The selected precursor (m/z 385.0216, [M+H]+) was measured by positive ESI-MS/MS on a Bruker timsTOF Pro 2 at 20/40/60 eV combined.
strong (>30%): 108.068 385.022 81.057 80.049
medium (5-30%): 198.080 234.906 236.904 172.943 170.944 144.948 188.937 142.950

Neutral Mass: 384.0143
Fragments: 234.906 C6H4BrO3S+, 170.944 C6H4BrO+, 142.950 C5H4Br+, 108.068 C6H8N2+, 80.049 C5H6N+
Formula: C15H17BrN2O3S
Groups: aniline nitrogen, sulfonamide, benzene ring, pyridine, aryl bromide
Smiles: Brc1ccc(S(=O)(=O)Nc2cccc(C)n2)cc1OCCC
